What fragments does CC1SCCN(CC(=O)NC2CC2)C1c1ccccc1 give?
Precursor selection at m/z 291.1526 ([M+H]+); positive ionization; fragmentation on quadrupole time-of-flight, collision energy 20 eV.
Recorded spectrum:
<mz_values>173.0750 291.1531 88.0225 149.0425 177.0741 206.1005 231.1498 127.0875</mz_values>
<intensity_values>1.000 0.273 0.096 0.079 0.073 0.040 0.028 0.026</intensity_values>
CCS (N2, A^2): 166.6
